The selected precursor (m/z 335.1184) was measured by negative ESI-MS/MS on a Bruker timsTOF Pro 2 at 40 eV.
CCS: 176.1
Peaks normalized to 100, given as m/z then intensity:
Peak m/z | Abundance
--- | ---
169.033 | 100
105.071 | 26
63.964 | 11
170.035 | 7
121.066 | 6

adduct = [M-H]-
neutral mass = 336.1256
candidate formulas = C15H20N4O3S (+0.2 ppm), C13H14F2N8O (-0.6 ppm), C18H16F4N2 (+2.1 ppm), C14H24O7S (+4.2 ppm), C15H17FN4O4 (+6.8 ppm); 63 CHNOPSFCl formulas within 10 ppm
formula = C15H20N4O3S
fragments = 169.033 C8H9O2S-, 105.071 C8H9-, 63.964 O2S-
groups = amide, sulfonamide, benzene ring, pyrazole
smiles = Cc1ccc(S(=O)(=O)Nc2c(C(C)C)n[nH]c2C(N)=O)cc1C
